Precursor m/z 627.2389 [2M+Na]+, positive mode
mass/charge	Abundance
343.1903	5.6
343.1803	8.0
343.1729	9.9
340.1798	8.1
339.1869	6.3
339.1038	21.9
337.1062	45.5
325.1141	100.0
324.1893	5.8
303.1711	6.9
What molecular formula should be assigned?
C14H17F3N2O2
What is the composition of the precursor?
C28H34F6N4NaO4+
MS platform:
Bruker timsTOF Pro 2
CE:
20 eV
CCS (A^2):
227.0
